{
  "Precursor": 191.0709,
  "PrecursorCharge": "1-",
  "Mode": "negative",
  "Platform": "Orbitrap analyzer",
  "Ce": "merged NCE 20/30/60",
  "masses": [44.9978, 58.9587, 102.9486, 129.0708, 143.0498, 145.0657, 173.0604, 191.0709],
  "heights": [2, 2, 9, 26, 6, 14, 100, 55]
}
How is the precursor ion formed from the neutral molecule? [M-H]-. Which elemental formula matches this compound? C11H12O3. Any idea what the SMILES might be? O=C(O)C1(O)CCc2ccccc2C1.
